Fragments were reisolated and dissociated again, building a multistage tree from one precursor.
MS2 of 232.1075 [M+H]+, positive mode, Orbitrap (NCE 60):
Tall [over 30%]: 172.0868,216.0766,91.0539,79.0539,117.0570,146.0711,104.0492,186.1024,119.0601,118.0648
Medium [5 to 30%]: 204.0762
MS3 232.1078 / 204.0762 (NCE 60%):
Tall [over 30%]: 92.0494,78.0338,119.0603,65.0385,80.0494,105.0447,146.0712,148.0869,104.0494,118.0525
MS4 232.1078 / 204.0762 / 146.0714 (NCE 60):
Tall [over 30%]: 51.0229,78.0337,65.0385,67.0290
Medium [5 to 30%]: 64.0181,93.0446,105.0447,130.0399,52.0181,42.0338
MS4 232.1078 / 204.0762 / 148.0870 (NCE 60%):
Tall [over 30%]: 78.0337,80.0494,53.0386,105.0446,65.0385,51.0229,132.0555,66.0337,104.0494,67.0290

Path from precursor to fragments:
C12H14N3O2+, minus C2H4 gives C10H10N3O2+, minus C2H2O2 gives C8H8N3+
C12H14N3O2+, minus C2H4 gives C10H10N3O2+, minus C2O2 gives C8H10N3+
So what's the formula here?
C12H13N3O2
Identify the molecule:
6-cyclopropyl-1,3-dimethyl-1H-pyrazolo[3,4-b]pyridine-4-carboxylic acid
Report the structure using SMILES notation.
Cc1nn(C)c2nc(C3CC3)cc(C(=O)O)c12
